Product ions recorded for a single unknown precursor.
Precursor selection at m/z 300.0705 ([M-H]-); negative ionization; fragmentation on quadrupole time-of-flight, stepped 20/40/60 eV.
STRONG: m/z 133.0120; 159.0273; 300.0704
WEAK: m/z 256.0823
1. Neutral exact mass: 301.0773
2. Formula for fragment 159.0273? C10H7S-
3. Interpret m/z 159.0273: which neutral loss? C6H7NO3
4. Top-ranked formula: C16H15NO3S
5. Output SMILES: O=C(O)C1CCN(C(=O)c2sccc2-c2ccccc2)C1
